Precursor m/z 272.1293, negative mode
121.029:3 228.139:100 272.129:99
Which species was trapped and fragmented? [M-H]-. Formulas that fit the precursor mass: C16H19NO3 (+0.3 ppm), C8H21ClFN5O2 (-0.7 ppm), C14H21F2NS (+1.1 ppm), C14H16FN5 (-8.8 ppm); 14 CHNOPSFCl formulas within 10 ppm. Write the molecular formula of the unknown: C16H19NO3. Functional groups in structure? carboxylic acid; amide; benzene ring; piperidine. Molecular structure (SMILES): O=C(O)c1cccc(C(=O)N2CCCC3CCCC32)c1. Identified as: 3-{octahydro-1H-cyclopenta[b]pyridine-1-carbonyl}benzoic acid. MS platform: Bruker timsTOF Pro 2. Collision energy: 20 eV. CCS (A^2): 172.9.
